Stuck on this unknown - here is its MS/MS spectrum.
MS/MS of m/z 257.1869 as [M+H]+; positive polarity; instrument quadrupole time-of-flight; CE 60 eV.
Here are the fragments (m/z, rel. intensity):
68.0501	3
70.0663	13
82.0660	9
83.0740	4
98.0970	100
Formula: C13H24N2O3
Groups: amide; alcohol; methoxy; tertiary amine; pyrrolidine
Smiles: C(C)N(CC(=O)N1CC(OC)CC1CO)C1CC1
